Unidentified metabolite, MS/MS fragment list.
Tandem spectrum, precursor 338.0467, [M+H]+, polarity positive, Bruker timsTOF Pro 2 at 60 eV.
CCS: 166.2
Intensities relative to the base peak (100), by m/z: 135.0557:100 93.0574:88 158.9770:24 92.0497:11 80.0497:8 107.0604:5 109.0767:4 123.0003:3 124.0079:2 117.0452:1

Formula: C15H13Cl2N3O2
Groups: urea, benzene ring, pyridine, aryl chloride
Smiles: O=C(NCc1cccnc1)NC1COc2c1ccc(Cl)c2Cl
